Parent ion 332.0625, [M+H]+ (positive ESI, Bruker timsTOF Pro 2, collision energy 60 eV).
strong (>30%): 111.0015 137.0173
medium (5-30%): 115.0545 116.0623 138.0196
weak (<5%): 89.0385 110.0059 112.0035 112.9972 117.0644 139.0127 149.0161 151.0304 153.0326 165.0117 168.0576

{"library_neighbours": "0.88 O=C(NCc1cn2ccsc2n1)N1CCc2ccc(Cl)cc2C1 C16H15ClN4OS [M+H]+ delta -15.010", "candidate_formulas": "C10H13ClF3N3O4 (+1.7 ppm), C16H14ClN3OS (+1.9 ppm), C12H20Cl2FNO2S (-7.1 ppm), C15H11FN3O3P (+9.1 ppm); 85 CHNOPSFCl formulas within 10 ppm", "formula": "C16H14ClN3OS", "fragments": "137.0173 C6H5N2S+; 116.0623 C9H8+; 115.0545 C9H7+", "smiles": "O=C(Cc1cn2ccsc2n1)NC1(c2cccc(Cl)c2)CC1"}
